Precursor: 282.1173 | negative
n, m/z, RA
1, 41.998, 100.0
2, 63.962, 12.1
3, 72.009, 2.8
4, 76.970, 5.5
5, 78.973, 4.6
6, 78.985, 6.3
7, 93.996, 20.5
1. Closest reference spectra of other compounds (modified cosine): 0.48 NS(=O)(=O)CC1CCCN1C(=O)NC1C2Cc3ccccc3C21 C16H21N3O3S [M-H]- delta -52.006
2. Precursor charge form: [M-H]-
3. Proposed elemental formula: C14H21NO3S
4. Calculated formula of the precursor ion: C14H20NO3S-
5. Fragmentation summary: 93.996 CH4NO2S-; 63.962 O2S-; 41.998 CNO-
6. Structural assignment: CC(C)Cc1ccc(C(C)C(=O)NS(C)(=O)=O)cc1
7. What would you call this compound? reparixin
8. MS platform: Orbitrap ID-X
9. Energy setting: NCE 60
